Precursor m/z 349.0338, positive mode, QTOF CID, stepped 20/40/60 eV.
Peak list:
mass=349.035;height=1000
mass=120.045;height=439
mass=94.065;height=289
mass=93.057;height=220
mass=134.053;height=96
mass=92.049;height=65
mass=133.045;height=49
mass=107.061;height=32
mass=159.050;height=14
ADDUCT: [M+H]+
NEUTRAL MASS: 348.0274
PRECURSOR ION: C16H15BrFN2O+
FRAGMENTS: 134.053 C9H7F+, 120.045 C7H6NO+, 94.065 C6H8N+, 93.057 C6H7N+, 92.049 C6H6N+
FORMULA: C16H14BrFN2O
RDBE: 10
GROUPS: amide, benzene ring, pyridine, aryl fluoride, aryl bromide
SMILES: O=C(Cc1ccncc1)NC1CC1c1ccc(Br)c(F)c1
